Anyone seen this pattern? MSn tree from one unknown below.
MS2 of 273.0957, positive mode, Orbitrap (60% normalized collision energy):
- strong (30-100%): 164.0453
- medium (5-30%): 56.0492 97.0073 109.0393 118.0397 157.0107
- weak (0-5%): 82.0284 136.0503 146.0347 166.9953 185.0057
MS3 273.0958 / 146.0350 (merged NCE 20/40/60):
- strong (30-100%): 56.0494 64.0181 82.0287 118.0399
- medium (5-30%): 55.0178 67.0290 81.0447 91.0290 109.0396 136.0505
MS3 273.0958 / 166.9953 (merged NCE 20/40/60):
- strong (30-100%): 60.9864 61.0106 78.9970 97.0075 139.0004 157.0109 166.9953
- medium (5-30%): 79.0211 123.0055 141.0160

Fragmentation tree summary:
C11H12F3N4O+, minus C4H8F3N gives C7H4N3O+
{"adduct": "[M+H]+", "formula": "C11H11F3N4O", "smiles": "CCN(CC(F)(F)F)C(=O)c1cn2cccnc2n1"}
